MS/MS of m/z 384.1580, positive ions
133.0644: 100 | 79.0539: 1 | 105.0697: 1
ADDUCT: [M+H]+
FORMULA: C20H22ClN5O
RDBE: 12
SMILES: CCc1ccc(C(=O)N2CCCN(c3nnc4ccc(Cl)cn34)CC2)cc1
NAME: 1-{6-CHLORO-[1,2,4]TRIAZOLO[4,3-A]PYRIDIN-3-YL}-4-(4-ETHYLBENZOYL)-1,4-DIAZEPANE
INSTRUMENT: Orbitrap ID-X
COLLISION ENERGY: 45% (normalized)
